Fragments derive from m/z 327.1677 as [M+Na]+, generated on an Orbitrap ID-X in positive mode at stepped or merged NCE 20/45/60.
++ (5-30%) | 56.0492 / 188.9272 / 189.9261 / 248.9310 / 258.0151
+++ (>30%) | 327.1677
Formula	C17H24N2O3
Precursor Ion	C17H24N2NaO3+
Rdbe	7
Smiles	COCCNC(=O)c1cccc(NC(=O)C2CCCCC2)c1
Name	3-[(cyclohexylcarbonyl)amino]-N-(2-methoxyethyl)benzamide
